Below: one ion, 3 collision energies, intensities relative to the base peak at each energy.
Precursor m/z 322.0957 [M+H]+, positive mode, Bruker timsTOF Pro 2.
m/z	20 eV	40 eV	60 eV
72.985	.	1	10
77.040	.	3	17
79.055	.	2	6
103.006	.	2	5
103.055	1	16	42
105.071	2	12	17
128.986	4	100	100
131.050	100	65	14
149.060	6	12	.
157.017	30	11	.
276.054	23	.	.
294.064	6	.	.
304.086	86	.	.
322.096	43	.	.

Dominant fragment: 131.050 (C9H7O+) at low energy, 128.986 (C4H2ClN2O+) at high energy.
Fragments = 304.086 C15H15ClN3O2+, 276.054 C13H11ClN3O2+, 157.017 C6H6ClN2O+, 149.060 C9H9O2+, 131.050 C9H7O+, 128.986 C4H2ClN2O+, 105.071 C8H9+, 103.055 C8H7+
Formula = C15H16ClN3O3
Smiles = CCn1ncc(Cl)c1C(=O)NCCc1ccc(C(=O)O)cc1
Name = 4-{2-[(4-chloro-1-ethyl-1H-pyrazol-5-yl)formamido]ethyl}benzoic acid
